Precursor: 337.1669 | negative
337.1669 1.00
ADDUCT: [M-H]-
NEUTRAL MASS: 338.1743
CANDIDATE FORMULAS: C19H22N4O2 (-0.3 ppm), C19H30OS2 (+1.1 ppm), C13H28Cl2N6 (-3.2 ppm), C12H19FN10O (+4.3 ppm); 19 CHNOPSFCl formulas within 5 ppm
FORMULA: C19H22N4O2
PRECURSOR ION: C19H21N4O2-
RDBE: 11
INSTRUMENT: Orbitrap ID-X
COLLISION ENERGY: NCE 20%
